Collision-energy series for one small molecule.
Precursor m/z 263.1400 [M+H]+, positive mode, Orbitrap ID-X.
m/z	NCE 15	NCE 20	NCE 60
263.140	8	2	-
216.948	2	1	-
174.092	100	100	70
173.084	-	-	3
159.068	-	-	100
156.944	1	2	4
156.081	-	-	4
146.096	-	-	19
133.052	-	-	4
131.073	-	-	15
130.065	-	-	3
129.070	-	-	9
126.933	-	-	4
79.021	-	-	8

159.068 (C10H9NO+) becomes the base peak at high energy, while 174.092 (C11H12NO+) holds that role at low energy.
{"fragments": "174.092 C11H12NO+, 159.068 C10H9NO+, 146.096 C10H12N+, 131.073 C9H9N+", "formula": "C14H18N2O3", "name": "SPR inhibitor 3", "smiles": "COCC(=O)NCCc1c(C)[nH]c2ccc(O)cc12"}
